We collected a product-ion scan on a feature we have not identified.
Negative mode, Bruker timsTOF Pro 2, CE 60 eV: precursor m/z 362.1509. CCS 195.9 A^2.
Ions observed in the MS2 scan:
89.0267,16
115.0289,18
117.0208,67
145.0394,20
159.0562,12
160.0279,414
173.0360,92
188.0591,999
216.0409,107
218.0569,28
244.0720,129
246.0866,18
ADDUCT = [M-H]-
FORMULA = C21H21N3O3
SMILES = CCn1c(=O)[nH]c2cc(C(=O)N(C)C3CCc4ccccc43)ccc2c1=O
